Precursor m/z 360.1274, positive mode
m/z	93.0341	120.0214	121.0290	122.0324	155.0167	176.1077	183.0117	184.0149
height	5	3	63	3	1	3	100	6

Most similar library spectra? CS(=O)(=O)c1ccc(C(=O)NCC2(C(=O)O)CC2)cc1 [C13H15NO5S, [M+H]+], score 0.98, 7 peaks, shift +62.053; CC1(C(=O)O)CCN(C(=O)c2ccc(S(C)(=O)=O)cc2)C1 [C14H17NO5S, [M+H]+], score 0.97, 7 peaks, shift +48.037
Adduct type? [M+H]+
Which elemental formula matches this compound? C19H21NO4S
Annotate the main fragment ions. 183.0117 C8H7O3S+; 93.0341 C6H5O+
Connectivity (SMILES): COc1ccc2c(c1)CCN(C(=O)c1ccc(S(C)(=O)=O)cc1)CC2
Instrument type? Bruker timsTOF Pro 2
Collision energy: 40 eV
CCS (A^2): 187.4
